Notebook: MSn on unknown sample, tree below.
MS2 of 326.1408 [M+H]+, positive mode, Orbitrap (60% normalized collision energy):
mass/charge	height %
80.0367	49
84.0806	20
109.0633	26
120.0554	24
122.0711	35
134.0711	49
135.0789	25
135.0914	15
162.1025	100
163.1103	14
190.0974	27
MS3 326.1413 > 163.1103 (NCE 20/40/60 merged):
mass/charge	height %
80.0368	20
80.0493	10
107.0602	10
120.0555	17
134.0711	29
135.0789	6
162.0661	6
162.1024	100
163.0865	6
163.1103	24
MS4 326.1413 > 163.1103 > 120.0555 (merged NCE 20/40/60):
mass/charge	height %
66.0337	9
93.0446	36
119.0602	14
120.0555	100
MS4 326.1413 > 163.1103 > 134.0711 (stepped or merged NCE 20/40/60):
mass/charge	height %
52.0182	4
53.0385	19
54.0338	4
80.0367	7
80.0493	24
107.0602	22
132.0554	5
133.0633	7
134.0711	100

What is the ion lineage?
C17H17FN5O+ -(C8H4FN2O)-> C9H13N3+ -(C3H7)-> C6H6N3+
C17H17FN5O+ -(C8H4FN2O)-> C9H13N3+ -(C2H5)-> C7H8N3+
1. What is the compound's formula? C17H16FN5O
2. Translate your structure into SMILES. c1cccc(F)c1-c1noc(-c2cncnc2N2CCCCC2)n1
